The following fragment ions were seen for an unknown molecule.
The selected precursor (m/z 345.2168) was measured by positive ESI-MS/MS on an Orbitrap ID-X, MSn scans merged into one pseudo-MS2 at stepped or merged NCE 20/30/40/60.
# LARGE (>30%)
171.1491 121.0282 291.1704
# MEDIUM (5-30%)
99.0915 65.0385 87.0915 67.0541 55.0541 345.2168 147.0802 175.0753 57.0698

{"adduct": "[M+H]+", "neutral_mass": "344.2100", "precursor_ion": "C20H29N2O3+", "fragments": "291.1704 C16H23N2O3+, 171.1491 C9H19N2O+, 121.0282 C7H5O2+, 99.0915 C5H11N2+, 87.0915 C4H11N2+, 67.0541 C5H7+, 65.0385 C5H5+, 55.0541 C4H7+", "diagnostic_ions": "57.0698 = butyl cation", "formula": "C20H28N2O3", "rdbe": "8", "groups": "amide; tertiary amine; benzene ring; piperazine", "name": "1-[2-(cyclopropylmethoxy)benzoyl]-4-(oxan-4-yl)piperazine", "smiles": "O=C(c1ccccc1OCC1CC1)N1CCN(C2CCOCC2)CC1"}
